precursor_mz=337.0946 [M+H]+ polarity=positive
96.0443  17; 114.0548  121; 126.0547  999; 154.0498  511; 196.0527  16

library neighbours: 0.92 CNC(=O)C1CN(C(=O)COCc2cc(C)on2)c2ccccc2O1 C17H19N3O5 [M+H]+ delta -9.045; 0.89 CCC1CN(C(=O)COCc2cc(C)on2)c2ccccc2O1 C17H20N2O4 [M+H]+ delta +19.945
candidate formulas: C16H17ClN2O4 (-1.1 ppm), C10H12N10O2S (+2.3 ppm), C14H21FO4S2 (+2.4 ppm); 44 CHNOPSFCl formulas within 5 ppm
formula: C16H17ClN2O4
smiles: Cc1cc(COCC(=O)N2CC(C)Oc3ccc(Cl)cc32)no1
instrument: Orbitrap ID-X
collision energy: 20% (normalized)
